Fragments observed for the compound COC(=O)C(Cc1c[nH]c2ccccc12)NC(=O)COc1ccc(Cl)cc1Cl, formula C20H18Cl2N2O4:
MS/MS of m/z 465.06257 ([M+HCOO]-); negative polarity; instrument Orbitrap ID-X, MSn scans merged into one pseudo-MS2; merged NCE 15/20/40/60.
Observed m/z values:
mass	norm. int.
44.99757	3
89.00290	3
124.97926	6
160.95563	100
217.97648	3
257.97130	10
289.99720	11
419.05464	23
